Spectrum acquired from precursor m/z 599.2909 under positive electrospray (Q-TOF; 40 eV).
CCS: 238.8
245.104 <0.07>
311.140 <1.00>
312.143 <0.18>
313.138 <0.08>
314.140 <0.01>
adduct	[2M+Na]+
formula	C13H24N2O3S
fragments	311.140 C13H24N2NaO3S+
